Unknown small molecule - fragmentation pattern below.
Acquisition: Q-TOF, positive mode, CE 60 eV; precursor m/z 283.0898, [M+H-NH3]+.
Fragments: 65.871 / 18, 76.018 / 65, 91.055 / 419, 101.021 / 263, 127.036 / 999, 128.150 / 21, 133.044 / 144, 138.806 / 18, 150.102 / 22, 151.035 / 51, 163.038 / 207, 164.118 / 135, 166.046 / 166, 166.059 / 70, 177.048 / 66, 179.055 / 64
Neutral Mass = 299.1081
Precursor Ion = C13H13F2N2O3+
Formula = C13H15F2N3O3
Rdbe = 7
Groups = amide, secondary amine, urea, benzene ring, aryl fluoride
Smiles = NC(=O)NC(=O)CNC1CCOC1c1ccc(F)c(F)c1
